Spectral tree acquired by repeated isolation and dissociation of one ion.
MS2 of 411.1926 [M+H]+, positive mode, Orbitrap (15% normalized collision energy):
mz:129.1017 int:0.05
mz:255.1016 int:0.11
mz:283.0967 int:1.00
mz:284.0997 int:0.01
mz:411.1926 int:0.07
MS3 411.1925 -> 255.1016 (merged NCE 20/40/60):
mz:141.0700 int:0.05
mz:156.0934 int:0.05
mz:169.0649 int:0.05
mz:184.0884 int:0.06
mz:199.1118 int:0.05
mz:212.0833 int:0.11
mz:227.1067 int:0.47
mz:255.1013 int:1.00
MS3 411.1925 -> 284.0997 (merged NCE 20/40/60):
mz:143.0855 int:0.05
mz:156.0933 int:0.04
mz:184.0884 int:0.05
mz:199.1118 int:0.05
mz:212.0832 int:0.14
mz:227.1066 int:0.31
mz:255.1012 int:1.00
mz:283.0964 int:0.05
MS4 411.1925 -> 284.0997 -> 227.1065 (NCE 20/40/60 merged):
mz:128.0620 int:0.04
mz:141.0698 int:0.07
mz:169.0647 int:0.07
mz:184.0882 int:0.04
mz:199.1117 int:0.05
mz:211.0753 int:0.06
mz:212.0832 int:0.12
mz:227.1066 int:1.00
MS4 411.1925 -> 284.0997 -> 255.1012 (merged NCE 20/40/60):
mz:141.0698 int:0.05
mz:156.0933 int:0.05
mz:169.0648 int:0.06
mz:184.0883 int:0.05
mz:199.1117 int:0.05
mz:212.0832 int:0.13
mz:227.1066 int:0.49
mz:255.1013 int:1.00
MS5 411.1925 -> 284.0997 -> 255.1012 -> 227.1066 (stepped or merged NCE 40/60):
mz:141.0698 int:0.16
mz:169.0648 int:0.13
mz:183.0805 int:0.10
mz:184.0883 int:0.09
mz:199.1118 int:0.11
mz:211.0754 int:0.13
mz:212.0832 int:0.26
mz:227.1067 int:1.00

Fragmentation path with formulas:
C23H27N2O5+ -(C7H12N2O2)-> C16H15O3+
FORMULA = C23H26N2O5
SMILES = Cc1oc2c(C)c3oc(=O)c(CC(=O)N4CCC(C(N)=O)CC4)c(C)c3cc2c1C
